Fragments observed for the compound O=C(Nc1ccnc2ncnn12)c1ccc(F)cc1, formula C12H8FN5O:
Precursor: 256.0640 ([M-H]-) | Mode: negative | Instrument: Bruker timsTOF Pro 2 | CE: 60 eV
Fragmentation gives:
64.007|4 65.015|20 66.009|4 90.011|6 92.025|14 92.027|5 93.021|100 95.030|8 [C6H4F-] 105.034|2 [C7H5O-] 107.037|4 109.015|3 131.012|9 135.030|7 135.034|2 163.029|3
Ion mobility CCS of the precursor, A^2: 152.8
